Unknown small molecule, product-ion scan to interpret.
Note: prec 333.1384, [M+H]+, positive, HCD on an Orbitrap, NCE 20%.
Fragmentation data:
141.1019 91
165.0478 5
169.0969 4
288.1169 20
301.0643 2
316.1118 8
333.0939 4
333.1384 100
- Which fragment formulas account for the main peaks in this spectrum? 316.1118 C16H18N3O2S+; 288.1169 C15H18N3OS+; 141.1019 C7H13N2O+
- Write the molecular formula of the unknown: C16H20N4O2S
- What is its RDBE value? 9
- What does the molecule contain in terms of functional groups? amide, tertiary amine, benzene ring, piperidine, thiazole
- Inferred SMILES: C1CN(CC(=O)Nc2nc3ccc(C)cc3s2)CCC1C(N)=O
